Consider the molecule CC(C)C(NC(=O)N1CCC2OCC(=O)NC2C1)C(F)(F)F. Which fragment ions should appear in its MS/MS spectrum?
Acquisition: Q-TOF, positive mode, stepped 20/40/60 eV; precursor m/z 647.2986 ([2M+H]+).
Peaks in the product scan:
71.0501 / 2% <C4H7O+>; 123.0560 / 32%; 155.0821 / 18%; 157.0974 / 4% <C7H13N2O2+>; 324.1535 / 100% <C13H21F3N3O3+>
Ion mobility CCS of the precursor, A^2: 231.3
